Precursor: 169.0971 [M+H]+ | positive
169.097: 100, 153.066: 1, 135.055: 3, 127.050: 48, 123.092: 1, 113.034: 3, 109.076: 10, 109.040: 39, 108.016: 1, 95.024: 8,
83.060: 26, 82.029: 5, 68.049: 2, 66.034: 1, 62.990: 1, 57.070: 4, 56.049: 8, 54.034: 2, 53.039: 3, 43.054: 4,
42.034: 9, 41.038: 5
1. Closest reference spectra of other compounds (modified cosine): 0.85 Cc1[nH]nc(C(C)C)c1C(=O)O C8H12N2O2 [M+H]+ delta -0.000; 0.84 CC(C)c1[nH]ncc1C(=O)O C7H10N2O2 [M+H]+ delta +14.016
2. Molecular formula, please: C8H12N2O2
3. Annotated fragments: 127.050 C5H7N2O2+; 109.076 C6H9N2+; 109.040 C5H5N2O+; 95.024 C4H3N2O+; 83.060 C4H7N2+; 43.054 C3H7+; 41.038 C3H5+
4. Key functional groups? carboxylic acid, pyrazole
5. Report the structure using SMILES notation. CC(C)c1nn(C)cc1C(=O)O
6. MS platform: Orbitrap ID-X, MSn scans merged into one pseudo-MS2
7. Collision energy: merged NCE 20/30/40/60
